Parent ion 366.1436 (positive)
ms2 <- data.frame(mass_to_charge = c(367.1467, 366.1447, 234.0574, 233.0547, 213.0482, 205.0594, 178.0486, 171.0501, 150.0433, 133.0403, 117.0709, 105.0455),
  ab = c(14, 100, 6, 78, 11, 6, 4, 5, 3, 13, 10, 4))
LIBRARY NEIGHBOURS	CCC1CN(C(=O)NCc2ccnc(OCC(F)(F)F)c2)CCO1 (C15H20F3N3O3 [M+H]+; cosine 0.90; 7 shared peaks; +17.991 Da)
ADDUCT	[M+H]+
FORMULA	C18H18F3N3O2
FRAGMENTS	233.0547 C9H8F3N2O2+, 213.0482 C9H7F2N2O2+, 205.0594 C8H8F3N2O+, 178.0486 C7H7F3NO+, 150.0433 C7H6N2O2+
SMILES	O=C(NCc1ccnc(OCC(F)(F)F)c1)NC1Cc2ccccc2C1
INSTRUMENT	Bruker timsTOF Pro 2
COLLISION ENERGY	20/40/60 eV combined
CCS	190.2
